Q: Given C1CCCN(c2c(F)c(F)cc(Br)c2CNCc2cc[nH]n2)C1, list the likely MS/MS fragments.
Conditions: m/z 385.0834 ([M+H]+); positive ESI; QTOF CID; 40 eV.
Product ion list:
```
153.0392;0.13
180.0632;0.02
231.9575;0.10
233.9731;0.04
259.9886;0.15
288.0201;1.00
```
